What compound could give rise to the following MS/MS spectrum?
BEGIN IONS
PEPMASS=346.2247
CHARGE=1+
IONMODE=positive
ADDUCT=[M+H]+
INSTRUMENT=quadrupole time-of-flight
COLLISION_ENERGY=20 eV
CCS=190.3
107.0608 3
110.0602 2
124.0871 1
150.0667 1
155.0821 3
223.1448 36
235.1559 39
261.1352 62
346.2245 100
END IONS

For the [M+H]+ case the neutral comes to 346.2247 - 1.0073 = 345.2174 Da.
18 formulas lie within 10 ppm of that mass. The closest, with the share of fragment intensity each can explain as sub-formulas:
C16H32N3O3P -2.0 ppm, 99%
C18H27N5O2 +2.7 ppm, 100%
C18H35NOS2 +4.1 ppm, 95%
C13H28ClN9 +5.2 ppm, 100%
Fragment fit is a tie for C18H27N5O2 and C13H28ClN9. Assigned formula C18H27N5O2 (+2.7 ppm, RDBE 8).
Product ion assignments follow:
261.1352 C13H17N4O2+, loss of C5H11N
235.1559 C12H19N4O+, loss of C6H9NO
223.1448 C12H19N2O2+, loss of C6H9N3
155.0821 C7H11N2O2+, loss of C11H17N3
Output: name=N-cyclopentyl-3-{1H,4H,5H,6H,7H-pyrazolo[4,3-c]pyridine-5-carbonyl}piperidine-1-carboxamide; formula=C18H27N5O2; smiles=O=C(NC1CCCC1)N1CCCC(C(=O)N2CCc3[nH]ncc3C2)C1
